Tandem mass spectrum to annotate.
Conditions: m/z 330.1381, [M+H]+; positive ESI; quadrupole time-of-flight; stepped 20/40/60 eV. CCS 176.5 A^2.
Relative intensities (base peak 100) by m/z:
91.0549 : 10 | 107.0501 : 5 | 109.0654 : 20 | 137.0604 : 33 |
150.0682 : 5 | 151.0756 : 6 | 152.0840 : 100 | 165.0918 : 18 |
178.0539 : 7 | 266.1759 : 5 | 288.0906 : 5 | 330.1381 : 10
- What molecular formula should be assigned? C15H23NO5S
- Deduced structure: COc1cc(C)c(S(=O)(=O)CC(=O)N(C)C(C)C)cc1OC
